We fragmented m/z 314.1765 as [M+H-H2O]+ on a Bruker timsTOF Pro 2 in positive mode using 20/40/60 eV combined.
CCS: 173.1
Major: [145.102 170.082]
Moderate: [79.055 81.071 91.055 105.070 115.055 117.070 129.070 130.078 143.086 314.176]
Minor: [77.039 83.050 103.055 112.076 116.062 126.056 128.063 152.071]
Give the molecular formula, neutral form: C19H25NO4
Proposed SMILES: CC1(C)CN(C(=O)C2(CC(=O)O)CCOCC2)C1c1ccccc1
